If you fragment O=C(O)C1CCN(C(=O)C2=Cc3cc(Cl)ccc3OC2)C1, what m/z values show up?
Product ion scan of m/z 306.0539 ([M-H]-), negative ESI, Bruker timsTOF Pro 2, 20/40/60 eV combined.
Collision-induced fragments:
    129.0343: 33
    137.0159: 30
    165.0111: 1000
    262.0642: 327
    306.0539: 520
Ion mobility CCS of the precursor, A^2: 250.7
